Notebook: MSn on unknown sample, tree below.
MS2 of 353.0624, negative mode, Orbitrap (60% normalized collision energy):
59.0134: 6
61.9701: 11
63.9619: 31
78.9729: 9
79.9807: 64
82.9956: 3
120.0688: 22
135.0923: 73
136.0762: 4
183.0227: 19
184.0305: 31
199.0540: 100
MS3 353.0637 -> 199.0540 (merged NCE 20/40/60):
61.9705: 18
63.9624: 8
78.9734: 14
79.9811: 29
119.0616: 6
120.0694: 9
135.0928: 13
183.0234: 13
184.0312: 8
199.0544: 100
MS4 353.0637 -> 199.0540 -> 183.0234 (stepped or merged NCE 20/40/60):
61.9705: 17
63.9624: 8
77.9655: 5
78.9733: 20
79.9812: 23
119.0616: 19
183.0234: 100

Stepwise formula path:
C15H17N2O4S2- -(C7H6O2S)-> C8H11N2O2S- -(CH4)-> C7H7N2O2S-
{"adduct": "[M-H]-", "formula": "C15H18N2O4S2", "smiles": "CN(C)c1cccc(S(=O)(=O)NC(CC(=O)O)c2cccs2)c1", "name": "3-[3-(dimethylamino)benzenesulfonamido]-3-(thiophen-2-yl)propanoic acid"}
